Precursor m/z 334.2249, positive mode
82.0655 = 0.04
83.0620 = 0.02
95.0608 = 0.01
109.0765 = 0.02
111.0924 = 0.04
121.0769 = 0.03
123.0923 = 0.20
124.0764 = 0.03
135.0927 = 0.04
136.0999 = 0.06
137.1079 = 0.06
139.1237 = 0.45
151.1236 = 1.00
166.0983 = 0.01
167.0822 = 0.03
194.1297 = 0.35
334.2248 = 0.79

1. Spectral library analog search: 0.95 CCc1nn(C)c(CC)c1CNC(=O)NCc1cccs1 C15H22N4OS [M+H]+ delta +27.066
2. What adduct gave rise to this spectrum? [M+H]+
3. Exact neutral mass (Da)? 333.2165
4. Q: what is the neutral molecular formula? C17H27N5O2
5. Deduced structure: CCc1nn(C)c(CC)c1CNC(=O)NC(C)c1c(C)noc1C
6. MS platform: Bruker timsTOF Pro 2
7. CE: stepped 20/40/60 eV
8. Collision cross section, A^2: 172.4
